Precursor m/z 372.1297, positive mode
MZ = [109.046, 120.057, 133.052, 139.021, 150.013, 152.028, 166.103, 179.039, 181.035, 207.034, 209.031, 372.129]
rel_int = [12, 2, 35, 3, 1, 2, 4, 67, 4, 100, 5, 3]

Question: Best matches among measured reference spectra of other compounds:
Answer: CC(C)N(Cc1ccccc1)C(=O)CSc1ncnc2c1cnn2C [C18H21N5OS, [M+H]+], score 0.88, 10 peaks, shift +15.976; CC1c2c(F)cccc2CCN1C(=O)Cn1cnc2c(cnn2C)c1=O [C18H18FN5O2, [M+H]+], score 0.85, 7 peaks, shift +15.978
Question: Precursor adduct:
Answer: [M+H]+
Question: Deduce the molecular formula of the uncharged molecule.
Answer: C18H18FN5OS
Question: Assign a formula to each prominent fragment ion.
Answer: 207.034 C8H7N4OS+, 166.103 C10H13FN+, 109.046 C7H6F+
Question: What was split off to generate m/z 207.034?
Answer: C10H12FN
Question: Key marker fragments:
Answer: 109.046 = fluorobenzyl
Question: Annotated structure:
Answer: c1cccc(F)c1CN(C(=O)CSc1ncnc2c1cnn2C)C1CC1
Question: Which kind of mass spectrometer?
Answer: Bruker timsTOF Pro 2
Question: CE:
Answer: stepped 20/40/60 eV
Question: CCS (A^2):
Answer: 183.3
